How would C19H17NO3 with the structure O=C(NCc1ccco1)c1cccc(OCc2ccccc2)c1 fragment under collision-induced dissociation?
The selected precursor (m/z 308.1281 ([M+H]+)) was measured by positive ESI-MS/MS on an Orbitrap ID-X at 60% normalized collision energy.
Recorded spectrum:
MAJOR, over 30%: 91.054 [C7H7+],81.033 [C5H5O+]
MODERATE, 5 to 30%: 211.075 [C14H11O2+],165.070 [C13H9+],155.085 [C12H11+],53.038 [C4H5+]
MINOR, up to 5%: 183.081 [C13H11O+],153.070 [C12H9+],55.018
